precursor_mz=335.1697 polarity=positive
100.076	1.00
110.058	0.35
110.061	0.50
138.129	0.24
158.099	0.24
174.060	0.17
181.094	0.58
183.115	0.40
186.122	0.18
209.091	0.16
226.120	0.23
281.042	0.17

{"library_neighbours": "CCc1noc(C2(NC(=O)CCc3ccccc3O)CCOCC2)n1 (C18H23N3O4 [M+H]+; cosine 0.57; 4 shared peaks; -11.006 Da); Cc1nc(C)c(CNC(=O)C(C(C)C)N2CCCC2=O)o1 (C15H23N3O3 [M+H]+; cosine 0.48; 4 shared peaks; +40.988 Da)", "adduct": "[M+H]+", "candidate_formulas": "C14H21F3N4O2 (+2.3 ppm), C13H23FN4O5 (-8.5 ppm), C16H24F2O5 (+9.7 ppm); 38 CHNOPSFCl formulas within 10 ppm", "formula": "C14H21F3N4O2", "fragments": "209.091 C8H12F3N2O+, 181.094 C7H12F3N2+, 174.060 C7H8F2N2O+, 110.058 C6H8NO+, 100.076 C5H10NO+", "smiles": "Cc1nc(CNC(=O)N2CCN(CC(F)(F)F)C(C)C2)oc1C", "name": "N-[(4,5-dimethyl-1,3-oxazol-2-yl)methyl]-3-methyl-4-(2,2,2-trifluoroethyl)piperazine-1-carboxamide", "instrument": "Bruker timsTOF Pro 2", "collision_energy": "40 eV", "ccs": "177.2"}
